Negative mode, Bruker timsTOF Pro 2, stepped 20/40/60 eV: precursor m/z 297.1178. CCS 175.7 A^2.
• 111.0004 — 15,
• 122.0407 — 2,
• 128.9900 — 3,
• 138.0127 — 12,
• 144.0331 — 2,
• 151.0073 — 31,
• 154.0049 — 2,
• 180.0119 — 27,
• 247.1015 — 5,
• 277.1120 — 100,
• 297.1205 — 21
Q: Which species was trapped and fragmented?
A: [M-H]-
Q: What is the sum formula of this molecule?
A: C15H20ClFN2O
Q: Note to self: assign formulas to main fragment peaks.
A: 277.1120 C15H18ClN2O-; 180.0119 C8H5ClN2O-; 151.0073 C7H4ClN2-; 128.9900 C6H3ClF-; 111.0004 C6H4Cl-
Q: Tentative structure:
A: CC1CCC(NC(=O)CNc2ccc(Cl)cc2F)CC1
Q: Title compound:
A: 2-[(4-chloro-2-fluorophenyl)amino]-N-(4-methylcyclohexyl)acetamide
